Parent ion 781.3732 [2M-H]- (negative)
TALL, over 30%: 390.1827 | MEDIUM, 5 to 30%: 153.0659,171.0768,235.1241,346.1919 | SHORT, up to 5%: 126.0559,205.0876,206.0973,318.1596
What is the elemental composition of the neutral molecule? C23H25N3O3
Annotate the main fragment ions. 390.1827 C23H24N3O3-; 171.0768 C7H11N2O3-; 153.0659 C7H9N2O2-
Compound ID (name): (2R)-1-({[2-(1H-indol-3-yl)-2-phenylethyl]carbamoyl}methyl)pyrrolidine-2-carboxylic acid
Proposed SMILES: O=C(CN1CCCC1C(=O)O)NCC(c1ccccc1)c1c[nH]c2ccccc12
Instrument: Bruker timsTOF Pro 2
Which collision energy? 60 eV
CCS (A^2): 277.1
